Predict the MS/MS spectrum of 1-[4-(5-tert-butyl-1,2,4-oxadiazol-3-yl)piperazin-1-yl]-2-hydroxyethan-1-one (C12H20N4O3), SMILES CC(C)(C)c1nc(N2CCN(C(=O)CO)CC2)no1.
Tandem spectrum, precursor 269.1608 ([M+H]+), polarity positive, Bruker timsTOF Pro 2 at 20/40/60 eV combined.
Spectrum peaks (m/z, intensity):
  Peak m/z     Height        Ion
   83.0605         99    C4H7N2+
   84.0560         29    C3H6N3+
   84.0680         56    C4H8N2+
   85.0764        151    C4H9N2+
   97.0761         41    C5H9N2+
  102.0552         23   C4H8NO2+
  110.0716         59    C5H8N3+
  127.0983        126   C5H11N4+
  128.0821         45
  143.0817         45 C6H11N2O2+
  185.1038         59 C7H13N4O2+
  211.1561        979 C10H19N4O+
  269.1614        999 C12H21N4O3+
